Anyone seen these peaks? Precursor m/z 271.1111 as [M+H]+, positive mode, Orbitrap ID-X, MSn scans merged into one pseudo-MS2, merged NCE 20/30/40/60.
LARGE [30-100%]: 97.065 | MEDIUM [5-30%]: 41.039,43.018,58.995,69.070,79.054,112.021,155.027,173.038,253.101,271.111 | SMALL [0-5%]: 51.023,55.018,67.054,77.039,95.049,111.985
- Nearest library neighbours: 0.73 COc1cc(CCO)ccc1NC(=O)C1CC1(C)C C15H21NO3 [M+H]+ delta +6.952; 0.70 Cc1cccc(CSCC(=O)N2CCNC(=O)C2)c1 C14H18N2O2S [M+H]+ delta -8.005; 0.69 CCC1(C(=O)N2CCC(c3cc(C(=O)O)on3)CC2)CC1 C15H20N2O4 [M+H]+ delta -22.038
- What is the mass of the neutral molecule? 270.1038
- Formulas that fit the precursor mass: C12H18N2O3S (0.0 ppm), C10H20FO5P (+2.2 ppm), C7H19ClN6OS (+3.2 ppm); 13 CHNOPSFCl formulas within 5 ppm
- Neutral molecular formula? C12H18N2O3S
- Key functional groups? amide, alcohol, thiazole
- Please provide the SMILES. CC(O)c1ncc(C(=O)NC2(C)CCOCC2)s1
